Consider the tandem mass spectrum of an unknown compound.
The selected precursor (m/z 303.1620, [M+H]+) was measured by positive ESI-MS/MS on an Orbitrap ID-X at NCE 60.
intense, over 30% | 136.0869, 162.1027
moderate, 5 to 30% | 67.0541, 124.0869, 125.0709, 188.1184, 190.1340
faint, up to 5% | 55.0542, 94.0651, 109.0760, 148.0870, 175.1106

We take [M+H]+, so the intact neutral weighs 303.1620 - 1.0073 = 302.1547 Da.
Elemental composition C16H19FN4O (+1.4 ppm, RDBE 9), picked from 10 formulas within 5 ppm.
Assign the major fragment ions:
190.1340 C11H16N3+, loss of C5H4FNO
188.1184 C11H14N3+, loss of C5H6FNO
162.1027 C9H12N3+, loss of C7H8FNO
148.0870 C8H10N3+, loss of C8H10FNO
136.0869 C7H10N3+, loss of C9H10FNO
124.0869 C6H10N3+, loss of C10H10FNO
109.0760 C6H9N2+, loss of C10H11FN2O
67.0541 C5H7+, loss of C11H13FN4O
55.0542 C4H7+, loss of C12H13FN4O
These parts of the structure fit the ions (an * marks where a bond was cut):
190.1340 *CC1CCN(c2nc(C)cc(C)n2)C1
188.1184 *CC1CCN(c2nc(C)cc(C)n2)C1
124.0869 *N(*)c1nc(C)cc(C)n1
109.0760 *c1nc(C)cc(C)n1
Answer: 2-(3-{[(5-fluoropyridin-2-yl)oxy]methyl}pyrrolidin-1-yl)-4,6-dimethylpyrimidine; C16H19FN4O; Cc1cc(C)nc(N2CCC(COc3ccc(F)cn3)C2)n1
